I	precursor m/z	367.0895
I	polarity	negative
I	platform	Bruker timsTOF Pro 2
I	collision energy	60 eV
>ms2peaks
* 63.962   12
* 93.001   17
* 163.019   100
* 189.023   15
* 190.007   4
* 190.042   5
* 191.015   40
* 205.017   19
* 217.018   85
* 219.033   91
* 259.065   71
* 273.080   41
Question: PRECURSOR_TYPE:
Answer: [M-H]-
Question: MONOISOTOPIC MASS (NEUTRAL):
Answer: 368.0961
Question: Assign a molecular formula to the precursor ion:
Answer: C17H20ClN2O3S-
Question: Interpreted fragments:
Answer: 259.065 C14H12ClN2O-, 219.033 C11H8ClN2O-, 217.018 C11H6ClN2O-
Question: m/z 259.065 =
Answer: C14H12ClN2O-
Question: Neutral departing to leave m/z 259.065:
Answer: C3H8O2S
Question: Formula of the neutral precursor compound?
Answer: C17H21ClN2O3S
Question: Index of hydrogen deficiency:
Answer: 8
Question: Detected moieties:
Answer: amide, sulfone, benzene ring, indole, piperidine, aryl chloride
Question: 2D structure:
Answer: CCS(=O)(=O)C1CCN(C(=O)c2c(C)[nH]c3ccc(Cl)cc23)CC1
Question: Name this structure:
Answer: 5-chloro-3-[4-(ethanesulfonyl)piperidine-1-carbonyl]-2-methyl-1H-indole
